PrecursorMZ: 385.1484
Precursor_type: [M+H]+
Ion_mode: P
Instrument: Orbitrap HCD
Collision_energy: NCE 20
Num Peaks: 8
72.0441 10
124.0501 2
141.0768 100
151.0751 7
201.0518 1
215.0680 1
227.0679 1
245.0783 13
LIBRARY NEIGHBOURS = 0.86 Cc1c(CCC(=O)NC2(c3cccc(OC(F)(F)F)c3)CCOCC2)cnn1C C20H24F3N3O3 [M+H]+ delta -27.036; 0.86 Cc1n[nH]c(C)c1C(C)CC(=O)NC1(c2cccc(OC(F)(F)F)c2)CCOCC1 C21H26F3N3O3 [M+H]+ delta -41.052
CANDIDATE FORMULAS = C17H19F3N4O3 (+0.5 ppm), C9H23F3N6O5S (+2.2 ppm), C14H29ClN4O2S2 (-2.4 ppm), C14H20F4N4O4 (-2.5 ppm), C13H21N8O4P (-3.2 ppm); 61 CHNOPSFCl formulas within 5 ppm
FORMULA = C17H19F3N4O3
SMILES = O=C(CCn1ccnn1)NC1(c2cccc(OC(F)(F)F)c2)CCOCC1
